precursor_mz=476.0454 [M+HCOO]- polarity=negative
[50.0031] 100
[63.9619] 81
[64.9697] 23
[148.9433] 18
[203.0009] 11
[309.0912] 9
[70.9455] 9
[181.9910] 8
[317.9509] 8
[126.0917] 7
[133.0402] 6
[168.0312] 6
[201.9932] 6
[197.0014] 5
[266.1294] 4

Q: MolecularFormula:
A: C17H19Cl2N3O4S
Q: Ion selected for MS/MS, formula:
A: C18H20Cl2N3O6S-
Q: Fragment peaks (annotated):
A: 317.9509 C10H6Cl2N3O3S-, 203.0009 C10H4ClN2O-, 64.9697 HO2S-, 63.9619 O2S-
Q: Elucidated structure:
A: O=S(=O)(NC1CCC(CO)CC1)c1ccc(-n2ncc(Cl)c(Cl)c2=O)cc1
Q: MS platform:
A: Orbitrap ID-X
Q: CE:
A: NCE 60
